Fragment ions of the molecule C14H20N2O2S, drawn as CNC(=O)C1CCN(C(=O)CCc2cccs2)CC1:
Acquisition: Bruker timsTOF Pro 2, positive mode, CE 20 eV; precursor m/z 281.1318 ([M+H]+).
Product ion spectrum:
**≤ 5 %** 263.1213 / 222.0955 / 84.0811
**5–30 %** 250.0900 / 97.0114
**> 30 %** 281.1323 / 143.1188 / 112.0765
CCS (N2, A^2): 162.9
